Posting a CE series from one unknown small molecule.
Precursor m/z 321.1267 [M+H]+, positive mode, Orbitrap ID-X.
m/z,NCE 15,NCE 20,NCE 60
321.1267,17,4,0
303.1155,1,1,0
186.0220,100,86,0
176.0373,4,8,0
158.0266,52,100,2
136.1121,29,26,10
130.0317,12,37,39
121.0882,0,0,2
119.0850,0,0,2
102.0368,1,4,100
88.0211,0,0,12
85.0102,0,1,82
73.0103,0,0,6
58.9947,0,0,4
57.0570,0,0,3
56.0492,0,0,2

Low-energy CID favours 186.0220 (C7H8NO3S+), whereas high-energy CID favours 102.0368 (C4H8NS+).
What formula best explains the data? C16H20N2O3S
Report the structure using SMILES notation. Cc1cc(C)c(NC(=O)CN2C(=O)CSC(C)C2=O)c(C)c1
